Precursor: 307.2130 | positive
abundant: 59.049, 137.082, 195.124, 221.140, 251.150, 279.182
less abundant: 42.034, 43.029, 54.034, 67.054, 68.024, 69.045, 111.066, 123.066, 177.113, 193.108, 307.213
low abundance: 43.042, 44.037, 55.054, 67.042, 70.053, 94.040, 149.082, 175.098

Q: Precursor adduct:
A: [M+H]+
Q: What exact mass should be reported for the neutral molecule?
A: 306.2056
Q: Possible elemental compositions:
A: C16H26N4O2 (+0.5 ppm), C16H34OS2 (+2.0 ppm), C11H27ClN8 (+3.3 ppm), C15H30O6 (+4.8 ppm); 7 CHNOPSFCl formulas within 5 ppm
Q: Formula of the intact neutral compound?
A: C16H26N4O2
Q: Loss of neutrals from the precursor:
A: C2H4 (ethylene) to 279.182
Q: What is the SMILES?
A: COCCn1c(C2CCC2)nnc1N1CCOC2(CCC2)C1
Q: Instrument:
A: Orbitrap ID-X, MSn scans merged into one pseudo-MS2
Q: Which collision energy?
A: NCE 20/40/45/60 merged
